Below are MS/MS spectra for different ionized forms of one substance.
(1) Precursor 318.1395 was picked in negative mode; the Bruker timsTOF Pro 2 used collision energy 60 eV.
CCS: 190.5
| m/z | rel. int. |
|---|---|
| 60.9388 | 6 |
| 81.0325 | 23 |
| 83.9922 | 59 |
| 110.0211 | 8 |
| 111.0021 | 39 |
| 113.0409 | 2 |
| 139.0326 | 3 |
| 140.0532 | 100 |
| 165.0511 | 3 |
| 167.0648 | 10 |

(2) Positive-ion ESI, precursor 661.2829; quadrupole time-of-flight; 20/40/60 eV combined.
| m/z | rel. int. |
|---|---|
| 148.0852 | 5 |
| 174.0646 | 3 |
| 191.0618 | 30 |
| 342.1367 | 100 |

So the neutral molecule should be 319.1468 from 318.1395 as [M-H]-; 319.1468 from 661.2829 as [2M+Na]+.
1. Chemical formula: C15H21N5OS
2. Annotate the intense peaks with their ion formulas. from the [2M+Na]+ precursor, 342.1367 C15H21N5NaOS+, 191.0618 C8H12N2NaS+, 174.0646 C7H9N3NaO+, 148.0852 C6H11N3Na+
3. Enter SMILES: CC(C)n1ccc(NC(=O)Nc2nc3c(s2)CCC3(C)C)n1
